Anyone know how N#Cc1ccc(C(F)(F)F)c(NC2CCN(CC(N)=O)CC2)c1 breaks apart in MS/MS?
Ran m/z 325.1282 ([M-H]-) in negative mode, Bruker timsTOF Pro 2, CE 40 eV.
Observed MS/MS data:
- > 30 %: 185.0328 [C8H4F3N2-]
- 5–30 %: 141.0453 [C9H5N2-] 145.0197 [C8H2FN2-] 165.0249 178.0544 179.0618 [C12H7N2-] 219.0739 [C12H9F2N2-]
- ≤ 5 %: 165.0294 181.0751 [C12H9N2-] 182.0735
Ion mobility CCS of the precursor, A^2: 173.1
